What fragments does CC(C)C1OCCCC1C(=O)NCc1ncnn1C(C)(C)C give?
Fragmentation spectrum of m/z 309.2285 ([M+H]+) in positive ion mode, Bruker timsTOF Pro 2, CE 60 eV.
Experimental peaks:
70.0410 | 125
71.0498 | 69
79.0548 | 65
81.0707 | 199
82.0410 | 1000
99.0673 | 418
107.0859 | 54
109.1018 | 233
CCS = 176.2
